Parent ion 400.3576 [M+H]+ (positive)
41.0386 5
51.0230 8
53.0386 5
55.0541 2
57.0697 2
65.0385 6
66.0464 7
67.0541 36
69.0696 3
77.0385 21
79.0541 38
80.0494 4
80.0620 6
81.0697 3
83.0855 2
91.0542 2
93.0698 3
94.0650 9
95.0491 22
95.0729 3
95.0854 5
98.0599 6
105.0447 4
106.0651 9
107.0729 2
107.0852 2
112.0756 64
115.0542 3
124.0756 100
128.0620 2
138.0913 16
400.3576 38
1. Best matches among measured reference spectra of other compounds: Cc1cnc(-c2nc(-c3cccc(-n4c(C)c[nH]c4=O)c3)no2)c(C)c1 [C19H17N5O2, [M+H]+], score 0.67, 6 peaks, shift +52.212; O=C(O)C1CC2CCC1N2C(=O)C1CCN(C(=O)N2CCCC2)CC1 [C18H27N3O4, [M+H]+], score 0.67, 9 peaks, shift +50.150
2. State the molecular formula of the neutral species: C27H45NO
3. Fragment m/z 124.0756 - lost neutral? C20H36
4. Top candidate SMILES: CC(C)CCCC(C)C1CCC2C3CCC4=CC(=NO)CCC4(C)C3CCC12C
5. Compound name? Olesoxime
6. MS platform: Orbitrap ID-X, MSn scans merged into one pseudo-MS2
7. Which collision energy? merged NCE 20/40/60
